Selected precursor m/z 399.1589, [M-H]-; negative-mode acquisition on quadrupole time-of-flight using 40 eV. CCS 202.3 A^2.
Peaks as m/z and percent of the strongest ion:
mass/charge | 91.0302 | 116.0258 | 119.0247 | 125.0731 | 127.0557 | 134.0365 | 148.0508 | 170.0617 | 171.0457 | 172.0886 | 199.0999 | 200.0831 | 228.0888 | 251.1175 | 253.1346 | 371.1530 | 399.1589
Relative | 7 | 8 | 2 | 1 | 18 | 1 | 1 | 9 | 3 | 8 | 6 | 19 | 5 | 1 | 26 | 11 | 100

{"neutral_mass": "400.1648", "precursor_ion": "C22H19N6O2-", "fragments": "253.1346 C16H17N2O-; 228.0888 C11H10N5O-; 170.0617 C11H8NO-; 127.0557 C10H7-", "formula": "C22H20N6O2", "rdbe": "16", "groups": "amide; benzene ring; pyridine; piperidine", "smiles": "O=C(NC1CCCN(C(=O)c2cnc3[nH]nnc3c2)C1)c1ccc2ccccc2c1"}
